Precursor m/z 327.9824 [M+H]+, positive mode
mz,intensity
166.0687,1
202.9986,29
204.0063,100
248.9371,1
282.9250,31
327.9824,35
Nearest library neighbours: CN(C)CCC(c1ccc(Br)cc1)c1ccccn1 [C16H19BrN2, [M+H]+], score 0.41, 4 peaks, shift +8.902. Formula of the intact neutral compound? C13H14BrNS2. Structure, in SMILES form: CN(C)Cc1ccccc1Sc1ccc(Br)s1. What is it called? N-{2-[(5-bromo-2-thienyl)sulfanyl]benzyl}-N,N-dimethylamine. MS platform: Orbitrap ID-X. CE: 20% (normalized).
